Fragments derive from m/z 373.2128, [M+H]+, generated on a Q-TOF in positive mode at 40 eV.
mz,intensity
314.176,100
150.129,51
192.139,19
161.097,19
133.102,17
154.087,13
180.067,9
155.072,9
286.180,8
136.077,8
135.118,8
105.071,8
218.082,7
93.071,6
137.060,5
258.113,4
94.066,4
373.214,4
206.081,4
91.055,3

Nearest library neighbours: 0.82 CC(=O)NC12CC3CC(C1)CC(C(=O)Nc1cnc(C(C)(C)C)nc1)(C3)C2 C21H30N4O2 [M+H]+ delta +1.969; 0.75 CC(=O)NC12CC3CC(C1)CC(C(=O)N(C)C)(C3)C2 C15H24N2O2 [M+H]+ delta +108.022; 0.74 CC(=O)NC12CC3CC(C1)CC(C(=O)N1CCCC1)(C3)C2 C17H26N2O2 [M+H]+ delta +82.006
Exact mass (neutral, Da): 372.2049
Formula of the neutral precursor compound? C21H28N2O4
Write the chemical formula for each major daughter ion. 314.176 C19H24NO3+, 286.180 C18H24NO2+, 192.139 C12H18NO+, 180.067 C9H10NO3+, 161.097 C11H13O+, 154.087 C8H12NO2+, 150.129 C10H16N+, 133.102 C10H13+
Deduced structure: COc1cc(NC(=O)C23CC4CC(CC(NC(C)=O)(C4)C2)C3)cc(OC)c1
